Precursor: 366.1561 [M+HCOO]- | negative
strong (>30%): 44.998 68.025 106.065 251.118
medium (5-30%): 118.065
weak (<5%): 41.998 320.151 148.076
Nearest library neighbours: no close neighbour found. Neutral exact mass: 321.1590. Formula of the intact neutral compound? C18H19N5O. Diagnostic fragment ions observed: 41.998 = cyanate. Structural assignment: Cc1cccc(NC(=O)NC(Cn2nccn2)c2ccccc2)c1. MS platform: Orbitrap ID-X. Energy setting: NCE 20.
